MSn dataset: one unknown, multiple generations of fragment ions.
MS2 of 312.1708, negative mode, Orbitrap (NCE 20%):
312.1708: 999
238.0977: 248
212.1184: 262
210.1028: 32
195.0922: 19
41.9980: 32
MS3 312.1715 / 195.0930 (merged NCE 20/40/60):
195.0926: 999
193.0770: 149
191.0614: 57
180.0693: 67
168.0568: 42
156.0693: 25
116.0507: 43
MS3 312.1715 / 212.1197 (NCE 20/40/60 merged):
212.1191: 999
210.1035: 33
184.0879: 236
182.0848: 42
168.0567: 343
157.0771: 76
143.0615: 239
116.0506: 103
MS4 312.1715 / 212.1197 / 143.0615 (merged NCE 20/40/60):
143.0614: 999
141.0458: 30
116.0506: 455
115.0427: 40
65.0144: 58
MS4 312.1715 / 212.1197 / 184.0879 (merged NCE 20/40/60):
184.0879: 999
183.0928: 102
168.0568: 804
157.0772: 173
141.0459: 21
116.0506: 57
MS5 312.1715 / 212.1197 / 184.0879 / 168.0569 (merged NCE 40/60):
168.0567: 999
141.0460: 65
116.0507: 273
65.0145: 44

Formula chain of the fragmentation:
C18H22N3O2-, minus C5H11NO2 gives C13H11N2-
C18H22N3O2-, minus C5H8O2 gives C13H14N3-, minus C4H7N gives C9H7N2-
C18H22N3O2-, minus C5H8O2 gives C13H14N3-, minus C2H4 gives C11H10N3-, minus CH4 gives C10H6N3-
Adduct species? [M-H]-
Neutral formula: C18H23N3O2
Proposed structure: CC(C)(C)OC(=O)N1CCCC1c1ncc(-c2ccccc2)[nH]1
